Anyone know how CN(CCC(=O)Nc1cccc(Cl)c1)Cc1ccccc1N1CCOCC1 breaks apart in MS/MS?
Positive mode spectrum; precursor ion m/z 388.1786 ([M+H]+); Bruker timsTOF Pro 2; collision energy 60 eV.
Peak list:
peak_list <- data.frame(moz = c(91.055, 117.058, 118.066, 120.081, 131.073, 146.097, 148.113, 176.108),
  y = c(0.34, 0.27, 1.00, 0.49, 0.38, 0.80, 0.82, 0.59))
Collision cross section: 190.4
